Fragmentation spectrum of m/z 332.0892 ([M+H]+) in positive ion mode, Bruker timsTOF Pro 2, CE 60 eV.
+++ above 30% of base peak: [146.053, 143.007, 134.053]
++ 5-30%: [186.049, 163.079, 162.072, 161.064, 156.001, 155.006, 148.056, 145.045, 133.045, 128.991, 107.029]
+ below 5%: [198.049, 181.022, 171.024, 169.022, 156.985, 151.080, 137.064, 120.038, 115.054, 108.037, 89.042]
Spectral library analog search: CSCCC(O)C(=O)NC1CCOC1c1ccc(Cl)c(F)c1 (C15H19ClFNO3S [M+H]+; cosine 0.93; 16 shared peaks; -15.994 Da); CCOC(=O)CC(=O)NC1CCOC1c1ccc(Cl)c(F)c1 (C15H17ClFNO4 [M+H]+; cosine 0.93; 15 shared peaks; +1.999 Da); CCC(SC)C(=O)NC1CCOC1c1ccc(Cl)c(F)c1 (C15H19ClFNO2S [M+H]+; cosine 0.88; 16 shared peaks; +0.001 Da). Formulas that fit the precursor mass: C13H18FN3O2S2 (-1.6 ppm), C15H19ClFNO2S (+3.1 ppm), C14H22NO2PS2 (-3.1 ppm), C10H20Cl2FN5S (+5.7 ppm), C11H17F3NO5P (+6.9 ppm); 70 CHNOPSFCl formulas within 10 ppm. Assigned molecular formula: C15H19ClFNO2S. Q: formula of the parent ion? C15H20ClFNO2S+. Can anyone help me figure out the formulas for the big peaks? 146.053 C10H7F+, 143.007 C7H5ClF+, 134.053 C9H7F+. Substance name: rac-N-[(2R,3S)-2-(4-chloro-3-fluorophenyl)oxolan-3-yl]-2-(propan-2-ylsulfanyl)acetamide. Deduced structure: CC(C)SCC(=O)NC1CCOC1c1ccc(Cl)c(F)c1.
